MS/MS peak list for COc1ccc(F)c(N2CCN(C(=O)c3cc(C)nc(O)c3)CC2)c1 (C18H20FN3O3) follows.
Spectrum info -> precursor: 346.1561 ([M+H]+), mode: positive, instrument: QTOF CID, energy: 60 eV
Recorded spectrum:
- 108.045 (100.0) C6H6NO+
- 109.052 (37.9) C6H7NO+
- 110.060 (24.7) C6H8NO+
- 136.041 (27.1)
- 138.036 (61.7) C7H5FNO+
- 152.051 (42.5) C8H7FNO+
- 153.059 (50.1) C8H8FNO+
- 168.083 (76.9) C9H11FNO+
Collision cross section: 177.9
